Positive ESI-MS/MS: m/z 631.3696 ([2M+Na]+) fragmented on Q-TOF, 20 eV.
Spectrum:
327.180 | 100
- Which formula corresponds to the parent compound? C16H24N4O2
- Fragment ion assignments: 327.180 C16H24N4NaO2+
